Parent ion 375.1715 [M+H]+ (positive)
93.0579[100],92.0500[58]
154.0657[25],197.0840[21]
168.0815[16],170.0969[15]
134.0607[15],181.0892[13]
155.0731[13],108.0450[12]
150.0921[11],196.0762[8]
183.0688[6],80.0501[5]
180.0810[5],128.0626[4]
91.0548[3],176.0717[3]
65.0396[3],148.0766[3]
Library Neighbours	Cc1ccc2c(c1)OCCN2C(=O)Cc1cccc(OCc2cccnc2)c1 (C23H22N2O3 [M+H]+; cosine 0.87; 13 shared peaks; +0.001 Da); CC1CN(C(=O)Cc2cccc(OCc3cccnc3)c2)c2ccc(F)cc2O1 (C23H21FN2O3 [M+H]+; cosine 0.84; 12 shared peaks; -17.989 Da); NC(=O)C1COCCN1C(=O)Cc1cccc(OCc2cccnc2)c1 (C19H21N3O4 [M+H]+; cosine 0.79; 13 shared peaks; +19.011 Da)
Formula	C23H22N2O3
Fragments	197.0840 C13H11NO+, 181.0892 C13H11N+, 170.0969 C12H12N+, 168.0815 C12H10N+, 154.0657 C11H8N+, 134.0607 C8H8NO+, 93.0579 C6H7N+, 92.0500 C6H6N+
Smiles	CC1COc2ccccc2N1C(=O)Cc1cccc(OCc2cccnc2)c1
Instrument	Bruker timsTOF Pro 2
Collision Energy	60 eV
Ccs	179.1
